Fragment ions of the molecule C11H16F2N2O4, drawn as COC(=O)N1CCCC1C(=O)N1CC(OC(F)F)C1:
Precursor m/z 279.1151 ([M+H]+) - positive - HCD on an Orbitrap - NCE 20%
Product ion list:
strong (>30%): 128.0707
medium (5-30%): 247.0894 219.0945
weak (<5%): 156.0656
